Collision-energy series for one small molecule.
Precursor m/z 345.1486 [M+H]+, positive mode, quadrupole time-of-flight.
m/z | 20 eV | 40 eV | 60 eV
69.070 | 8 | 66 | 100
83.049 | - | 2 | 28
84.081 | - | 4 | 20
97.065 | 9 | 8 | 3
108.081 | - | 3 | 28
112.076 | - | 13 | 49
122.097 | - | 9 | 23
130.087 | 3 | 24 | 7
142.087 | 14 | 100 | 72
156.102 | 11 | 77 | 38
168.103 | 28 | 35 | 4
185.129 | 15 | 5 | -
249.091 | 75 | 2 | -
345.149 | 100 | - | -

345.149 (C15H25N2O5S+) rules the low-energy spectrum, and 69.070 (C5H9+) rules the high-energy one.
Fragments: 249.091 C9H17N2O4S+; 130.087 C6H12NO2+; 122.097 C8H12N+; 112.076 C6H10NO+; 108.081 C7H10N+; 84.081 C5H10N+; 83.049 C5H7O+; 69.070 C5H9+
Formula: C15H24N2O5S
Smiles: CC1CN(S(=O)(=O)C2CN(C(=O)C3CCCC3)C2)CC1C(=O)O
Name: rac-(3R,4R)-1-[(1-cyclopentanecarbonylazetidin-3-yl)sulfonyl]-4-methylpyrrolidine-3-carboxylic acid
